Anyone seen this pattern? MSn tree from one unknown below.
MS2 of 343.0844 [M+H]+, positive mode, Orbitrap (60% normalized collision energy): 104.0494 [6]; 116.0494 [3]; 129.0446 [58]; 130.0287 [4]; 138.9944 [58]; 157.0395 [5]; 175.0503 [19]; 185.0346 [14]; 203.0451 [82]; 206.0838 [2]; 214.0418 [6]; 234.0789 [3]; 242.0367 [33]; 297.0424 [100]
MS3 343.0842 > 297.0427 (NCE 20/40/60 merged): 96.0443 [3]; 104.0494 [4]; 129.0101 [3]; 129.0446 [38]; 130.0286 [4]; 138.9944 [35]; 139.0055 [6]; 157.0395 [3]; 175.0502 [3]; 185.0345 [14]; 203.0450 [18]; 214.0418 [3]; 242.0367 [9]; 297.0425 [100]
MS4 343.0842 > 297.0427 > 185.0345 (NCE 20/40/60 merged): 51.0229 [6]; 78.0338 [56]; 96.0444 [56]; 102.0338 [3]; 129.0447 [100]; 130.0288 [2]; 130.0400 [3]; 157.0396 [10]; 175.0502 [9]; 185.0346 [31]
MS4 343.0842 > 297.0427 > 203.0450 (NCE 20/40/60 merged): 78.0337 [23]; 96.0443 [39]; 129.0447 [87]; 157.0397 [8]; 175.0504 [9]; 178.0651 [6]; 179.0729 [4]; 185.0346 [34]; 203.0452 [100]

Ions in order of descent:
C18H16ClN2O3+ -(C2H6O)-> C16H10ClN2O2+ -(C6H5Cl)-> C10H5N2O2+
Proposed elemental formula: C18H15ClN2O3. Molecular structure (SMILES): CCOC(=O)c1c(N)c(C(=O)c2ccc(Cl)cc2)n2ccccc12.
